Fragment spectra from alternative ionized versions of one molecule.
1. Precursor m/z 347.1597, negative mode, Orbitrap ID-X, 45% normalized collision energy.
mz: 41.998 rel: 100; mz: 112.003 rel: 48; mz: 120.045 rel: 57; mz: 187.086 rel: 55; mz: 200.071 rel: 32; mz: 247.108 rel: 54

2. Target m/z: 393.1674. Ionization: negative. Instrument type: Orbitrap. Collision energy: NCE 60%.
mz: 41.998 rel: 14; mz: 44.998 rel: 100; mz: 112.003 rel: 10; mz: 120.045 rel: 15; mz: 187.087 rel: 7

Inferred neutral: 348.1670 from 347.1597 as [M-H]-, 348.1692 from 393.1674 as [M+HCOO]-
formula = C18H24N2O5
fragments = from the [M-H]- precursor, 247.108 C13H15N2O3-; 187.086 C11H11N2O-; 120.045 C7H6NO-; 112.003 C4H2NO3-; 41.998 CNO-
smiles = COC(=O)C1CC(NC(=O)c2ccccc2)CN1C(=O)OC(C)(C)C
